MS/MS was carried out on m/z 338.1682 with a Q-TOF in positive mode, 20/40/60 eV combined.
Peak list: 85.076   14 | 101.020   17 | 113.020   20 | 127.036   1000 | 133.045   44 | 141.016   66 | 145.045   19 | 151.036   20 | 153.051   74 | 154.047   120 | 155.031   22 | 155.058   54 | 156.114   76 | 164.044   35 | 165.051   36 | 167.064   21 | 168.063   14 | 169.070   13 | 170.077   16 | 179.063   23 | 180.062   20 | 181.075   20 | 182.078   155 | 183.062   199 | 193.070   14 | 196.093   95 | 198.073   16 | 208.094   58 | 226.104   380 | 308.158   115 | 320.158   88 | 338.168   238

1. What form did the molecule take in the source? [M+H]+
2. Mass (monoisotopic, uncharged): 337.1602
3. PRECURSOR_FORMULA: C17H22F2N3O2+
4. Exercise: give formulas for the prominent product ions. 226.104 C12H14F2NO+; 183.062 C10H9F2O+; 127.036 C7H5F2+
5. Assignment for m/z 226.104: C12H14F2NO+
6. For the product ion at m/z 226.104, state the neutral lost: C5H8N2O
7. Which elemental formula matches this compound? C17H21F2N3O2
8. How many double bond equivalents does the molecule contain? 8
9. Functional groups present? amide; secondary amine; nitrile; benzene ring; aryl fluoride
10. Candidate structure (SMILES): CC(NC1CCOC1c1ccc(F)c(F)c1)C(=O)N(C)CCC#N
